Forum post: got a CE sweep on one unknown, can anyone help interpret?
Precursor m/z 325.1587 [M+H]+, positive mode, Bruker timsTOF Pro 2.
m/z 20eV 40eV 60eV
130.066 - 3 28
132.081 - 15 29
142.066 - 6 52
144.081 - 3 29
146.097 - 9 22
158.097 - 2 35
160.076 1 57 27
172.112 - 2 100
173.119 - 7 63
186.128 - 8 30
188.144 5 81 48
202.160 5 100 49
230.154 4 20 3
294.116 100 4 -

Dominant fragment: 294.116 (C15H20NO3S+) at low energy, 172.112 (C12H14N+) at high energy.
1. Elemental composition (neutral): C16H24N2O3S
2. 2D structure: CNS(=O)(=O)CC(=O)N1CCc2ccc(C(C)(C)C)cc2C1
